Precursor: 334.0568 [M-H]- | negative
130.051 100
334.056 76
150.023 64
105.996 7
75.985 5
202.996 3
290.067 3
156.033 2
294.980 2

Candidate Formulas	C13H15F2NO5S (+0.5 ppm), C8H19ClN3O7P (-2.5 ppm), C9H14F4N3O4P (-5.2 ppm); 84 CHNOPSFCl formulas within 10 ppm
Formula	C13H15F2NO5S
Fragments	150.023 C4H8NO3S-, 105.996 C2H4NO2S-, 75.985 CH2NOS-
Smiles	O=C(O)C1CN(S(=O)(=O)CCc2c(F)cccc2F)CCO1
Instrument	Bruker timsTOF Pro 2
Collision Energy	20 eV
Ccs	182.3
